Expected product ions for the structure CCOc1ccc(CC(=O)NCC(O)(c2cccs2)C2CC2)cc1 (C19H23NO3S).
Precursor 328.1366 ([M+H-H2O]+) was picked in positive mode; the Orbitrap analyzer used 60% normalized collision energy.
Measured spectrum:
BIG PEAKS (30-100%)	107.0489
MID-SIZE PEAKS (5-30%)	56.0492 82.0648 97.0103 109.0104 115.0540 124.0213 125.0292 134.0183 135.0803 149.0418 166.0686
